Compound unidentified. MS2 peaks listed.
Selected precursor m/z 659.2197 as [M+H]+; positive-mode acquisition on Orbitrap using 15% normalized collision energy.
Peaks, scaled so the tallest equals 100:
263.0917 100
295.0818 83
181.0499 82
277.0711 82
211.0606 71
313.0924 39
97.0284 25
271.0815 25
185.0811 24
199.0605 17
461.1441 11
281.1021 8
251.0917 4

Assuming [M+H]+, what neutral mass results? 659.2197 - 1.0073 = 658.2124 Da.
Entry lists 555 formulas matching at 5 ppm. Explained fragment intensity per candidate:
C34H34F4N2O5S 0.0 ppm, 100%
C26H30F4N8O8 +0.2 ppm, 100%
C30H34N4O13 +0.3 ppm, 100%
C36H32F2N2O8 -0.4 ppm, 100%
C29H38O17 +2.3 ppm, 100%
Equal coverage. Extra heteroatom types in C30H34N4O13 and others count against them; C29H38O17 stands (+2.3 ppm, RDBE 11).
Key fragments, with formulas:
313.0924 C14H17O8+, loss of C15H22O9
295.0818 C14H15O7+, loss of C15H24O10
277.0711 C14H13O6+, loss of C15H26O11
263.0917 C14H15O5+, loss of C15H24O12
211.0606 C10H11O5+, loss of C19H28O12
181.0499 C9H9O4+, loss of C20H30O13
97.0284 C5H5O2+, loss of C24H34O15
Possible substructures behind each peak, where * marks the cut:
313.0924 *C1OCC(O)(COC(=O)c2cc(OC)c(O)c(OC)c2)C1O
211.0606 *COC(=O)c1cc(OC)c(O)c(OC)c1
181.0499 *C(=O)c1cc(OC)c(O)c(OC)c1
Result: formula C29H38O17, SMILES COc1cc(C(=O)OCC2(O)COC(OCC3OC(Oc4c(OC)cc(CO)cc4OC)C(O)C(O)C3O)C2O)cc(OC)c1O
